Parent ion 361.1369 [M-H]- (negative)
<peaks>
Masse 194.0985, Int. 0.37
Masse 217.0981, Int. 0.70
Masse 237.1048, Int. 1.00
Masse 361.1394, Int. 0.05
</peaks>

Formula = C19H20F2N2O3
Fragments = 237.1048 C12H14FN2O2-, 217.0981 C12H13N2O2-, 194.0985 C11H13FNO-
Smiles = O=C(NCc1ccc(O)c(F)c1)C(c1ccccc1F)N1CCOCC1
Name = N-[(3-fluoro-4-hydroxyphenyl)methyl]-2-(2-fluorophenyl)-2-(morpholin-4-yl)acetamide
Instrument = Bruker timsTOF Pro 2
Collision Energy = 20 eV
Ccs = 189.0
